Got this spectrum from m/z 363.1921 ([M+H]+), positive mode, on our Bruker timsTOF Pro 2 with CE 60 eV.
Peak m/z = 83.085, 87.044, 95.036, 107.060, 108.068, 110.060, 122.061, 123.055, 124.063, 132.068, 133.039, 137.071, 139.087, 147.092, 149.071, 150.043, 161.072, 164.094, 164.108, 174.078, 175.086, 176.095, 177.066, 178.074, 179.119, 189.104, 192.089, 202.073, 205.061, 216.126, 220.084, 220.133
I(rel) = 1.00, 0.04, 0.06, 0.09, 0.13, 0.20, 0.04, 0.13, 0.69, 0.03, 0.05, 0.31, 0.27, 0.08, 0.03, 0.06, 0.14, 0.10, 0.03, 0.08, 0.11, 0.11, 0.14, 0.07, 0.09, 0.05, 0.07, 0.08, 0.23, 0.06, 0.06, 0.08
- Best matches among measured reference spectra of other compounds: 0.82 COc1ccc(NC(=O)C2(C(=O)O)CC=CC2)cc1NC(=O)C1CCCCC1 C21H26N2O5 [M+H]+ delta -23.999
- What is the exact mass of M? 362.1842
- Possible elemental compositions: C19H26N2O5 (+1.8 ppm), C14H27ClN6O3 (+4.2 ppm), C14H30Cl2F2N4 (+9.0 ppm); 57 CHNOPSFCl formulas within 10 ppm
- Which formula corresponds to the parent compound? C19H26N2O5
- Top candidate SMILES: c1cc(OC)c(NC(=O)C2CCCCC2)cc1NC(=O)C(C)(C)C(=O)O
